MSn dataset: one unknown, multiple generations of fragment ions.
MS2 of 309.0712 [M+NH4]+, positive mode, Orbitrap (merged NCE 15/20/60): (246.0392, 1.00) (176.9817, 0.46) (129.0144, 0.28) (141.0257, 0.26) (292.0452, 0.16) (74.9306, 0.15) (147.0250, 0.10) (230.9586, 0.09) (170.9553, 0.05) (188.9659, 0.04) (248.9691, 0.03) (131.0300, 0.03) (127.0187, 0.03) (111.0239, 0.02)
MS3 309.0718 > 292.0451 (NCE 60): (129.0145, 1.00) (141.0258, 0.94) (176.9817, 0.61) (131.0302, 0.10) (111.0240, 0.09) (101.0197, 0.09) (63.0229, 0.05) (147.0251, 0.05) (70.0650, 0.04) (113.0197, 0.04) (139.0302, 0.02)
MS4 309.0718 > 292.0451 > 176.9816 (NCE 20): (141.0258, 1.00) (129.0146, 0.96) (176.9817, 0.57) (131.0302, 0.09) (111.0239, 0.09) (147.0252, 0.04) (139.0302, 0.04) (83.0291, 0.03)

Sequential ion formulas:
C11H15F2N2O4S+ -(H3N)-> C11H12F2NO4S+ -(C5H9NO2)-> C6H3F2O2S+
{"formula": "C11H11F2NO4S", "name": "(2R)-1-(2,6-difluorobenzenesulfonyl)pyrrolidine-2-carboxylic acid", "smiles": "c1(S(=O)(=O)N2CCCC2C(=O)O)c(F)cccc1F"}
